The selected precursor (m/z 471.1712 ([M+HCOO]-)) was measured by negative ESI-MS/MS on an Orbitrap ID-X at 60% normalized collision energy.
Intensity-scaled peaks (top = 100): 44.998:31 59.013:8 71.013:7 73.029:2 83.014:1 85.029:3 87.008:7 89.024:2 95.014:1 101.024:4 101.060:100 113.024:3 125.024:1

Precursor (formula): C18H31O14-
Label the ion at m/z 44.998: CHO2-
Chemical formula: C17H30O12
Unsaturation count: 3
Can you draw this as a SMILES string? CCC(C)C(=O)OC1C(OC2OC(CO)C(O)C(O)C2O)OC(CO)C(O)C1O
